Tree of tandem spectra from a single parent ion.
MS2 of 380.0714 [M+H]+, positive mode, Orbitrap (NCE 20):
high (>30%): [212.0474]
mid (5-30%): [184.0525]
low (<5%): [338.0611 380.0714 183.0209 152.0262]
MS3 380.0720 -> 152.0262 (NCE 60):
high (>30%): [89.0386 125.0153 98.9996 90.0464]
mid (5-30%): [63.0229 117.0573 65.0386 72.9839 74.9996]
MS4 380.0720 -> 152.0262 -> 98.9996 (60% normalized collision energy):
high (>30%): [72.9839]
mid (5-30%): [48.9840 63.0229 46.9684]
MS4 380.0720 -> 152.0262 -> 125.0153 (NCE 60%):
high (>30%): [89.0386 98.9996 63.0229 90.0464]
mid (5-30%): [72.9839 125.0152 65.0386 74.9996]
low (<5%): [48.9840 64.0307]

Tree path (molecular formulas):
C18H19ClNO4S+ -(C10H12O4S)-> C8H7ClN+ -(C3H3N)-> C5H4Cl+
C18H19ClNO4S+ -(C10H12O4S)-> C8H7ClN+ -(CHN)-> C7H6Cl+
1. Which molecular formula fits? C18H18ClNO4S
2. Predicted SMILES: COC(=O)C(c1ccccc1Cl)N1CCc2sc(OC(C)=O)cc2C1
3. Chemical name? vicagrel
